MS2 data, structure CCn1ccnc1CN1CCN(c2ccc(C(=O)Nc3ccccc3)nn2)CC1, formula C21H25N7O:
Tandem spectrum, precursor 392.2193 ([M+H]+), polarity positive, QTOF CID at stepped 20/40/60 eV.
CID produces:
392.2199	56
296.1512	4
267.1247	7
241.1092	10
120.0450	2
109.0766	100
92.0501	2
81.0456	18
Ion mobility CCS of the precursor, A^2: 200.7
